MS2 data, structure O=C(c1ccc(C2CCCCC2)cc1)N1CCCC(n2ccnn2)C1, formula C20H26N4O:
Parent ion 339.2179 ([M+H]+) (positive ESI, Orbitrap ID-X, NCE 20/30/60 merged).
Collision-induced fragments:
m/e;Height
339.218;6
270.186;24
187.112;100
131.085;3
117.070;5
105.070;3
105.033;5
91.054;17
